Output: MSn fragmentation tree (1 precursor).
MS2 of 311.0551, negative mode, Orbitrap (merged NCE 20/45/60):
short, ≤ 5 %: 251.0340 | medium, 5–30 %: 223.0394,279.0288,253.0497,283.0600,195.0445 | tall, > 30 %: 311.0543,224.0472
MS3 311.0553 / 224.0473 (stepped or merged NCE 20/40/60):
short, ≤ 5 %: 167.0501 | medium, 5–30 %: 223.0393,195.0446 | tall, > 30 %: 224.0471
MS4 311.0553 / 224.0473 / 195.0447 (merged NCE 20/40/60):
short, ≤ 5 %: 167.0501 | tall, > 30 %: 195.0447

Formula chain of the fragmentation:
C17H11O6-, minus C3H3O3 gives C14H8O3-, minus CHO gives C13H7O2-
Give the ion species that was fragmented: [M-H]-. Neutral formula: C17H12O6. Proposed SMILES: COC(=O)c1c(O)cc2c(c1C)C(=O)c1c(O)cccc1C2=O. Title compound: aloesaponarin I.
